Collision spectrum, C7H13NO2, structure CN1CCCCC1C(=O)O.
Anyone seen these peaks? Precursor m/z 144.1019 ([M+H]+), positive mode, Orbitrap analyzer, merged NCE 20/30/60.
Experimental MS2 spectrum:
(98.0961 100) C6H12N+
(144.1016 53) C7H14NO2+
(70.0648 40) C4H8N+
(42.0337 7) C2H4N+
(68.0491 2) C4H6N+
